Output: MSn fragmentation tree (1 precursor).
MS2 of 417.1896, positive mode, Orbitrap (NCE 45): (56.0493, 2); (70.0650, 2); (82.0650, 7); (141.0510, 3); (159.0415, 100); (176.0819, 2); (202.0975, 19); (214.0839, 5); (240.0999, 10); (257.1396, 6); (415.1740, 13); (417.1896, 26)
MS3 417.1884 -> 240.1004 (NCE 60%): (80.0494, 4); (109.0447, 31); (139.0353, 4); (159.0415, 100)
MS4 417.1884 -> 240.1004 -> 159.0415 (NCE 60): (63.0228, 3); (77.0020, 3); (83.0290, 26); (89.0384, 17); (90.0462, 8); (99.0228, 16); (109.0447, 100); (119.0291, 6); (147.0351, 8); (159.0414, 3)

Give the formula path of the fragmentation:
C22H24F3N4O+ -(C9H11N3O)-> C13H13F3N+ -(C5H7N)-> C8H6F3+
{"adduct": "[M+H]+", "formula": "C22H23F3N4O", "smiles": "Cn1nc(C2CCN(Cc3cccc(C(F)(F)F)c3)CC2)n(-c2ccccc2)c1=O"}
